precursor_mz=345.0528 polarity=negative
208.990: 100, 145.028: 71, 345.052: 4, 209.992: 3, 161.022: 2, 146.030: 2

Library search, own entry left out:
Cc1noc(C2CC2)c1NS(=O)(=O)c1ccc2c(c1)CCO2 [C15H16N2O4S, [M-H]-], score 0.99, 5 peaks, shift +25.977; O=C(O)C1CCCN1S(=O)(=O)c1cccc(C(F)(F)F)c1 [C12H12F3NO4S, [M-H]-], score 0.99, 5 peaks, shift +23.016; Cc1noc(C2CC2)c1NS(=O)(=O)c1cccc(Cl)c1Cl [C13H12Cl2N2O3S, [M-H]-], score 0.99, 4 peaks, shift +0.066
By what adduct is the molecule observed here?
[M-H]-
Suggest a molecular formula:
C14H13F3N2O3S
Structure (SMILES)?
Cc1noc(C2CC2)c1NS(=O)(=O)c1cccc(C(F)(F)F)c1
Instrument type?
Bruker timsTOF Pro 2
Which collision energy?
20/40/60 eV combined
CCS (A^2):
167.1
